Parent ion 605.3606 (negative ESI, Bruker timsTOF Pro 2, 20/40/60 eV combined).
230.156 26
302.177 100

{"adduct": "[2M-H]-", "formula": "C18H25NO3", "smiles": "CC1(C)CCC(C)(C)c2cc(C(=O)NCCC(=O)O)ccc21"}
